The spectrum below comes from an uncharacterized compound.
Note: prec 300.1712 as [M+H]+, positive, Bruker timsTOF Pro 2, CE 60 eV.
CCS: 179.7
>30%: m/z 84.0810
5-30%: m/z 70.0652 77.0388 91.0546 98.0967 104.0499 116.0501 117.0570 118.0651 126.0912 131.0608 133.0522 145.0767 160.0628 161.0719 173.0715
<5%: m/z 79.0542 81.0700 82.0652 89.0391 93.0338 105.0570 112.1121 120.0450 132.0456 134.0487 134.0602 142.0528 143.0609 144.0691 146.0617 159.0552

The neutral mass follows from [M+H]+ as 300.1712 - 1.0073 = 299.1639 Da.
Got 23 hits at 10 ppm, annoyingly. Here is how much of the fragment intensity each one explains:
C10H21N9S -0.5 ppm, 88%
C17H21N3O2 +1.8 ppm, 100%
C15H26NO3P -3.7 ppm, 91%
C10H18FN9O +7.0 ppm, 93%
C17H21N3O2 (+1.8 ppm, RDBE 9) gives the best fit to the product ions.
The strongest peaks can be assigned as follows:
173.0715 C10H9N2O+, loss of C7H13NO
131.0608 C8H7N2+, loss of C9H15NO2
98.0967 C6H12N+, loss of C11H10N2O2
84.0810 C5H10N+, loss of C12H12N2O2; tetrahydropyridinium (piperidine type)
70.0652 C4H8N+, loss of C13H14N2O2
The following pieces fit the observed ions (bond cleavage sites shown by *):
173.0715 *COc1ccc(-n2cccn2)cc1
98.0967 *N1CCCCC1C
84.0810 *C1CCCCN1*
Assigned: 1-(2-methylpiperidin-1-yl)-2-[4-(1H-pyrazol-1-yl)phenoxy]ethan-1-one / C17H21N3O2 / CC1CCCCN1C(=O)COc1ccc(-n2cccn2)cc1
